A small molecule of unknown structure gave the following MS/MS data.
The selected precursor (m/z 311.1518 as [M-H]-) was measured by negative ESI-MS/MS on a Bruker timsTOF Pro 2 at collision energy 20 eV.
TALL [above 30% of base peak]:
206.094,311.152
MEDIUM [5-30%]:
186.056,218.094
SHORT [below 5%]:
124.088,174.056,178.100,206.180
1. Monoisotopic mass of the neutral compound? 312.1586
2. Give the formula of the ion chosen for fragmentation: C17H19N4O2-
3. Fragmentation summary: 218.094 C11H12N3O2-, 206.094 C10H12N3O2-, 186.056 C11H8NO2-, 124.088 C6H10N3-
4. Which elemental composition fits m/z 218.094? C11H12N3O2-
5. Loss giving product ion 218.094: C6H7N
6. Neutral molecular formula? C17H20N4O2
7. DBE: 10
8. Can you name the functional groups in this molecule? amide; lactam; benzene ring; pyrazole
9. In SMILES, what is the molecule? CCc1[nH]nc(NC(=O)C2CC(=O)N(c3ccccc3)C2)c1C
10. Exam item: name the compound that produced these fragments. N-(5-ethyl-4-methyl-1H-pyrazol-3-yl)-5-oxo-1-phenylpyrrolidine-3-carboxamide
